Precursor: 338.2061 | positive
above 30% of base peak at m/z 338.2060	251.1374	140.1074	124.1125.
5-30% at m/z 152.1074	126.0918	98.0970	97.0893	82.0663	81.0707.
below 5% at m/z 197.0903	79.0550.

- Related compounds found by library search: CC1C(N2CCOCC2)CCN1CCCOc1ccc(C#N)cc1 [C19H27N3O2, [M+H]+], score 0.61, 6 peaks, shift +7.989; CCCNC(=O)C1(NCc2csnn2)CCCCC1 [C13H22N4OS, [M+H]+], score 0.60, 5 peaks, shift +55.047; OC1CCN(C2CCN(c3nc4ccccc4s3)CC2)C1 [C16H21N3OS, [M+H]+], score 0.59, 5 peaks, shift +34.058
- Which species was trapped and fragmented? [M+H]+
- Possible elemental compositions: C17H30ClF2NO (+1.3 ppm), C15H26F3N3O2 (+3.3 ppm), C15H29F2N3OS (-3.3 ppm), C15H32NO5P (-8.9 ppm), C15H32FN3S2 (-9.9 ppm); 25 CHNOPSFCl formulas within 10 ppm
- Which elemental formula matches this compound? C15H26F3N3O2
- Which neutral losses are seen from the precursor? C4H9NO (morpholine) to 251.1374
- Resolved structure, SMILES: CC(C(=O)NCC(F)(F)F)N1CCCCC1CN1CCOCC1
- What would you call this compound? 2-{2-[(morpholin-4-yl)methyl]piperidin-1-yl}-N-(2,2,2-trifluoroethyl)propanamide
- Which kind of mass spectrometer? Bruker timsTOF Pro 2
- Which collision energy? stepped 20/40/60 eV
- CCS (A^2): 172.9
